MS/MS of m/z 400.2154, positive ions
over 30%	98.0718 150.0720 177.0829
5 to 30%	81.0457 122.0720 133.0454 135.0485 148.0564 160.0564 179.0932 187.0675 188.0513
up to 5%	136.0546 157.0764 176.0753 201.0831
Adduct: [M+H]+
Candidate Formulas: C18H35F2NO2S2 (+1.0 ppm), C21H26FN5O2 (+2.7 ppm), C21H35ClNO2P (-3.2 ppm); 61 CHNOPSFCl formulas within 10 ppm
Formula: C21H26FN5O2
Fragments: 188.0513 C11H7FNO+, 187.0675 C11H8FN2+, 177.0829 C10H10FN2+, 160.0564 C10H7FN+, 150.0720 C9H9FN+, 148.0564 C9H7FN+, 135.0485 C8H6FN+, 98.0718 C4H8N3+
Smiles: CC(=O)NC(Cc1c[nH]c2cc(F)ccc12)C(=O)Nc1cc(C)nn1C(C)(C)C
Instrument: Bruker timsTOF Pro 2
Collision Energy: 60 eV
Ccs: 200.3
